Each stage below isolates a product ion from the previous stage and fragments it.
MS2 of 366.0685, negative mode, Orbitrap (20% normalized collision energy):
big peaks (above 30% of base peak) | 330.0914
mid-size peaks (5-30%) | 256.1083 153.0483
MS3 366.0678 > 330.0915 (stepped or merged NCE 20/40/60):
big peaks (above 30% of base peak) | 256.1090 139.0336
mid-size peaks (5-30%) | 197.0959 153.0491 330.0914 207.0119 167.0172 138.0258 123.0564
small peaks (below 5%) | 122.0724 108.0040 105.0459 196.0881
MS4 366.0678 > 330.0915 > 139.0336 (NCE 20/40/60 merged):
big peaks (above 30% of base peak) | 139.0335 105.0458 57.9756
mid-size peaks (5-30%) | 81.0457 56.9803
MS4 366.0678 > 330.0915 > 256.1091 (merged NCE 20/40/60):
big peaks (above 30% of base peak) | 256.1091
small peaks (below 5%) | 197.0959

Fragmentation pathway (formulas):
C16H17ClN3O3S- -(ClH)-> C16H16N3O3S- -(C10H9NO3)-> C6H7N2S-
Selected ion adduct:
[M+Cl]-
Elemental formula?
C16H17N3O3S
Structure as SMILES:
COC(=O)c1cccc(NC(=O)CSc2cc(C)nc(C)n2)c1
